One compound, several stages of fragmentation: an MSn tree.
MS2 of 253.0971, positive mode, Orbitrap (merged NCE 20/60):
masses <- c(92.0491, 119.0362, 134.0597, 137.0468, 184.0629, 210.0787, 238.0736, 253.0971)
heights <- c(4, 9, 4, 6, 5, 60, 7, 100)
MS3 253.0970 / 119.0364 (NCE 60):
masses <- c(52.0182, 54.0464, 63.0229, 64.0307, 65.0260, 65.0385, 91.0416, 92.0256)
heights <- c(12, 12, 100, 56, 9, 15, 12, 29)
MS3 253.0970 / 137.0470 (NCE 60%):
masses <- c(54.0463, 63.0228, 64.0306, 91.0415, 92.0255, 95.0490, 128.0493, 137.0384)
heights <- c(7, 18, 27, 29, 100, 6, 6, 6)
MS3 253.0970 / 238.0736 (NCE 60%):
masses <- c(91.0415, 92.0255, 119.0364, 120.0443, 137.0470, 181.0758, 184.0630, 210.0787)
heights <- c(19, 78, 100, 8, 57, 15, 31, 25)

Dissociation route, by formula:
C15H13N2O2+, minus CH3 gives C14H10N2O2+
Adduct	[M+H]+
Formula	C15H12N2O2
Name	2-(3-methoxyphenyl)quinazolin-4(3H)-one
Smiles	COc1cccc(-c2nc(=O)c3ccccc3[nH]2)c1
